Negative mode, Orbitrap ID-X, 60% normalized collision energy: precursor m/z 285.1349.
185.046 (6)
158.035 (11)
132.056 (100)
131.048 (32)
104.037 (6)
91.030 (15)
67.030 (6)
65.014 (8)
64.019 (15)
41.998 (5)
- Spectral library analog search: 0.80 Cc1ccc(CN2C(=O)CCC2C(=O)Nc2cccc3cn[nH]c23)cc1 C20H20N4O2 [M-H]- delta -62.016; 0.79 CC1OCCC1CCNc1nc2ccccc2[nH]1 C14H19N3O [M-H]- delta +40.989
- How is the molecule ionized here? [M-H]-
- Anyone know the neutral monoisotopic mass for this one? 286.1430
- Elemental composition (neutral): C15H18N4O2
- Molecular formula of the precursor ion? C15H17N4O2-
- Present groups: amide; pyridine; pyrazole
- Write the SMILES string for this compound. CC1(C)OCC2CC21NC(=O)c1cnn2ccc(N)cc12
